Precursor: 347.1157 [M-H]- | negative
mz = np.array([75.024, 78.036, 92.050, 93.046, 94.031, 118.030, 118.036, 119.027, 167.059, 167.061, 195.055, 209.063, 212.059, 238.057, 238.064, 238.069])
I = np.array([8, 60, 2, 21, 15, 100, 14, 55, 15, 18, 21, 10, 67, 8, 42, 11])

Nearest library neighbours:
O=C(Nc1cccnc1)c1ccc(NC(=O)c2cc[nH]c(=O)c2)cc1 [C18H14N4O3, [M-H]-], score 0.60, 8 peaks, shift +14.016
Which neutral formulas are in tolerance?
C19H16N4O3 (+2.1 ppm), C13H18F2N4O5 (-4.5 ppm), C14H22FN2O5P (-5.9 ppm), C13H27Cl2FN2OS (+7.1 ppm), C11H23ClF2N4O2S (+9.0 ppm); 88 CHNOPSFCl formulas within 10 ppm
Which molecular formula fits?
C19H16N4O3
Candidate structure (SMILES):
COc1ncccc1C(=O)Nc1cccc(C(=O)Nc2ccccn2)c1
Instrument:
Bruker timsTOF Pro 2
Which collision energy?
60 eV
Collision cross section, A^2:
191.3
